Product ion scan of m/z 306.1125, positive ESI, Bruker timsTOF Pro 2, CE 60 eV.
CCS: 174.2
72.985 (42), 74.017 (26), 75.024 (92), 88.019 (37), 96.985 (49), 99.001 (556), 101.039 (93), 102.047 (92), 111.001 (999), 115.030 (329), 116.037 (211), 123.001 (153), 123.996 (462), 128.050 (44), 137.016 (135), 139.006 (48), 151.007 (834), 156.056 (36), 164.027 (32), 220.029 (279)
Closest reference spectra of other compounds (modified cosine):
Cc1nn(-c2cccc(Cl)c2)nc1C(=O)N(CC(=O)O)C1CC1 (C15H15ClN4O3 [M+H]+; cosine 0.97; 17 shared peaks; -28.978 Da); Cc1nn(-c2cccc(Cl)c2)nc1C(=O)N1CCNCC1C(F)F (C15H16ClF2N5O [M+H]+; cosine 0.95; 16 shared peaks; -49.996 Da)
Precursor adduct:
[M+H]+
State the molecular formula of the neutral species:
C14H16ClN5O
Which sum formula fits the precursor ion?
C14H17ClN5O+
Main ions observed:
220.029 C10H7ClN3O+, 156.056 C9H6N3+, 111.001 C6H4Cl+, 75.024 C6H3+
Which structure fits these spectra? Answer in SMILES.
n1c(C(=O)N2CCC(N)C2)c(C)nn1-c1cccc(Cl)c1
